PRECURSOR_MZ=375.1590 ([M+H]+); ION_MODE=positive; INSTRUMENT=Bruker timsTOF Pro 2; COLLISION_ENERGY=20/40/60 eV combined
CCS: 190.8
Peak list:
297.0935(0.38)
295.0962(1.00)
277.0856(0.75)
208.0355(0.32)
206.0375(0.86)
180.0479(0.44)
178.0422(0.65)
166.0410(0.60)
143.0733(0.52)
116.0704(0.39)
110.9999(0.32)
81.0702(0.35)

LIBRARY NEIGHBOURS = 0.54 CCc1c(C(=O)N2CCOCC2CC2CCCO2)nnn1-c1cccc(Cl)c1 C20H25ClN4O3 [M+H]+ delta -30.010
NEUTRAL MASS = 374.1510
FORMULA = C19H23ClN4O2
RDBE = 10
SMILES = CCc1c(C(=O)N2CCOCC23CCCC3)nnn1-c1cccc(Cl)c1
NAME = 6-[1-(3-chlorophenyl)-5-ethyl-1H-1,2,3-triazole-4-carbonyl]-9-oxa-6-azaspiro[4.5]decane
